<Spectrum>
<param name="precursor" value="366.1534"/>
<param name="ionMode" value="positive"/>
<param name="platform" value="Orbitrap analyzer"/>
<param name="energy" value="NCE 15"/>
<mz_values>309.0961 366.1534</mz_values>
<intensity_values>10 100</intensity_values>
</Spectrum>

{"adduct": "[M+H]+", "formula": "C17H18F3N5O", "fragments": "309.0961 C14H12F3N4O+", "smiles": "CN1CCN(c2ncc(NC(=O)c3ccc(C(F)(F)F)cc3)cn2)CC1"}
